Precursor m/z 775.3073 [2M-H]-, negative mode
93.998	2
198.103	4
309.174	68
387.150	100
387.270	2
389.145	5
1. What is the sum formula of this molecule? C19H24N4O3S
2. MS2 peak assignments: 198.103 C12H12N3-
3. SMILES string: CS(=O)(=O)N1CCC(C(=O)Nc2c3c(nn2-c2ccccc2)CCC3)CC1
4. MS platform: Bruker timsTOF Pro 2
5. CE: 60 eV
6. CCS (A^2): 268.9
